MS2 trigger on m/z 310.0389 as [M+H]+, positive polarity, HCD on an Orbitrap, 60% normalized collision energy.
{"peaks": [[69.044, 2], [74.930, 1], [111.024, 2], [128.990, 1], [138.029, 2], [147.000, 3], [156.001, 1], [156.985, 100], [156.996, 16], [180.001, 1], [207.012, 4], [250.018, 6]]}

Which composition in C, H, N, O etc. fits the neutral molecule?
C13H9ClFN3O3
Q: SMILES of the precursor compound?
COC(=O)c1nccnc1NC(=O)c1cc(Cl)ccc1F
